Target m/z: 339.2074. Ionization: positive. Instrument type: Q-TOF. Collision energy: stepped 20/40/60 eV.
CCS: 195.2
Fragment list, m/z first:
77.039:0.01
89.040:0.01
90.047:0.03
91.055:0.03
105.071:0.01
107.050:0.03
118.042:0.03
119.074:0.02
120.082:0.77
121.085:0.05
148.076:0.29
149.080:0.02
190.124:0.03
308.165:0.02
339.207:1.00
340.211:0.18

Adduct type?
[M+H]+
Candidate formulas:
C21H26N2O2 (+2.1 ppm), C18H27F5 (-9.4 ppm), C26H26 (-9.8 ppm); 31 CHNOPSFCl formulas within 10 ppm
What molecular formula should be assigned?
C21H26N2O2
From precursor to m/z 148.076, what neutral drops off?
C12H17NO
Which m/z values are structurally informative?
91.055 = benzyl/tropylium
Count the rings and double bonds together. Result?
10
Write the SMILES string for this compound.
CNC(=O)c1ccc(CN2CCC(c3cccc(OC)c3)CC2)cc1
Assigned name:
4-{[4-(3-methoxyphenyl)piperidin-1-yl]methyl}-N-methylbenzamide
